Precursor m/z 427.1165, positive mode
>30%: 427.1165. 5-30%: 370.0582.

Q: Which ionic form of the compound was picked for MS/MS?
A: [M+H]+
Q: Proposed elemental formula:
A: C21H19ClN4O4
Q: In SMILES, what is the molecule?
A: O=C(Nc1ccc(Oc2ccnc3cc(OC)c(C(N)=O)cc23)cc1Cl)NC1CC1
Q: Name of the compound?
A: Lenvatinib
Q: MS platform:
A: Orbitrap ID-X
Q: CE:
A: NCE 20%
